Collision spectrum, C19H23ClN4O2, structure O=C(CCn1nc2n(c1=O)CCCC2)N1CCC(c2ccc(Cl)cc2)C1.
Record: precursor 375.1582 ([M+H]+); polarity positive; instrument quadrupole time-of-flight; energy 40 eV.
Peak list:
236.0842	37	C13H15ClNO+
194.0930	19	C9H12N3O2+
182.0737	8	C10H13ClN+
165.0471	5	C10H10Cl+
152.0823	100	C7H10N3O+
140.0822	91	C6H10N3O+
